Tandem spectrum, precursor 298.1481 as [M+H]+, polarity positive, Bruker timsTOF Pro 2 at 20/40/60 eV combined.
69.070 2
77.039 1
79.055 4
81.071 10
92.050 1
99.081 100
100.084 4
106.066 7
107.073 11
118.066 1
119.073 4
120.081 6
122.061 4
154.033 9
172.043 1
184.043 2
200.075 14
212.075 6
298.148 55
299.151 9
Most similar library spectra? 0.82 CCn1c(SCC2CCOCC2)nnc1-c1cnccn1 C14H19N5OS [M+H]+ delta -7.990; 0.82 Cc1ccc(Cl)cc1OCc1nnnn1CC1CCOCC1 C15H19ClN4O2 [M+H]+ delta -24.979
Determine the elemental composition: C15H23NO3S
What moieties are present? sulfone, aniline nitrogen, benzene ring
Molecular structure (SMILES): CCS(=O)(=O)c1ccc(N(C)CC2CCOCC2)cc1
